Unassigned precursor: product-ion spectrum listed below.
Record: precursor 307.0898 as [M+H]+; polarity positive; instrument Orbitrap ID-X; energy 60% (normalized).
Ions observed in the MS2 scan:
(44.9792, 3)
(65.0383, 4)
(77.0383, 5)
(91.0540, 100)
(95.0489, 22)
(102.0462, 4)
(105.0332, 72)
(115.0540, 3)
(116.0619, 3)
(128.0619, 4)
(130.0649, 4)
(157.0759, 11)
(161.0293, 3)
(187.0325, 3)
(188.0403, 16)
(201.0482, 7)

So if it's [M+H]+, the molecule itself is 307.0898 - 1.0073 = 306.0825 Da.
At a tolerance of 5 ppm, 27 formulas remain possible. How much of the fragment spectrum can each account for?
C10H10N8O4 +0.1 ppm, 99%
C18H14N2OS -0.5 ppm, 100%
C12H13F3N2O4 -0.7 ppm, 95%
C8H12F2N8OS +0.8 ppm, 100%
C15H15FN2O2S -4.3 ppm, 100%
Tied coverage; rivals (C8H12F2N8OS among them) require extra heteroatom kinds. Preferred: C18H14N2OS, -0.5 ppm, RDBE 13.
Taking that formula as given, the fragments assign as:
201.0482 C11H9N2S+, loss of C7H6O
188.0403 C10H8N2S+, loss of C8H7O
157.0759 C10H9N2+, loss of C8H6OS
105.0332 C7H5O+, loss of C11H10N2S; benzoyl
102.0462 C8H6+, loss of C10H9N2OS
91.0540 C7H7+, loss of C11H8N2OS
77.0383 C6H5+, loss of C12H10N2OS; phenyl
Each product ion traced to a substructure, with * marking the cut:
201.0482 *CSc1ccc(-c2ccccc2)nn1
188.0403 *Sc1ccc(-c2ccccc2)nn1
157.0759 *c1ccc(-c2ccccc2)nn1
105.0332 *C(=O)c1ccccc1
We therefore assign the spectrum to c1ccccc1-c1ccc(SCC(=O)c2ccccc2)nn1, a compound of formula C18H14N2OS.
